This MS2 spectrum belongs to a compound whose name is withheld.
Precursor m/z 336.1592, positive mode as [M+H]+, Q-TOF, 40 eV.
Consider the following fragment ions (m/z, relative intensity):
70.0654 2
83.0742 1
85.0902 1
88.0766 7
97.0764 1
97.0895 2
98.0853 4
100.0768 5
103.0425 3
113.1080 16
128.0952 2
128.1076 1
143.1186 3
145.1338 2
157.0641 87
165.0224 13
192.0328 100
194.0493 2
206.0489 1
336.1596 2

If [M+H]+ is correct, the neutral compound is 336.1592 - 1.0073 = 335.1519 Da.
formula_candidates=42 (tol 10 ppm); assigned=C16H22ClN5O; error=+1.9 ppm; rdbe=8
Can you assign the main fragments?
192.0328 C9H7ClN3+, loss of C7H16N2O
113.1080 C6H13N2+, loss of C10H10ClN3O
100.0768 C5H10NO+, loss of C11H13ClN4
98.0853 C5H10N2+, loss of C11H13ClN3O
88.0766 C4H10NO+, loss of C12H13ClN4
Structural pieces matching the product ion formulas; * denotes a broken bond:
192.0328 *Cc1ccc(Cl)cc1-n1cncn1
98.0853 *N1CCN(*)C(C)C1
Output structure CC1CN(CCO)CCN1Cc1ccc(Cl)cc1-n1cncn1, formula C16H22ClN5O.
